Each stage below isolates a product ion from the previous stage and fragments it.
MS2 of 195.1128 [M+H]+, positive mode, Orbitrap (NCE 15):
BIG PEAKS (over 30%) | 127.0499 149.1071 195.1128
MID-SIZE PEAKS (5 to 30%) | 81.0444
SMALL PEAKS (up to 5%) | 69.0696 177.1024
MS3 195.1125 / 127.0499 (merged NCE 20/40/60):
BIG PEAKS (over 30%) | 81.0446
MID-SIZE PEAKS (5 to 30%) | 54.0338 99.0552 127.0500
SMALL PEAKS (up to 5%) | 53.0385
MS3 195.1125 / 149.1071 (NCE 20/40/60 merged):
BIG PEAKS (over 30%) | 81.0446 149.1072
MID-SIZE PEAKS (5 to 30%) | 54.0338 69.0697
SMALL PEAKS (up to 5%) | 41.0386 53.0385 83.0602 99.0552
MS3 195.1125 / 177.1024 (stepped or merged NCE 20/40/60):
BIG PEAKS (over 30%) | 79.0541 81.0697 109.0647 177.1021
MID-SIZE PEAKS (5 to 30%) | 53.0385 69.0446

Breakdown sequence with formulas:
C10H15N2O2+, minus C5H8 gives C5H7N2O2+
C10H15N2O2+, minus CH2O2 gives C9H13N2+
C10H15N2O2+, minus H2O gives C10H13N2O+
{"formula": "C10H14N2O2", "smiles": "O=C(O)Cc1ccn(C2CCCC2)n1"}
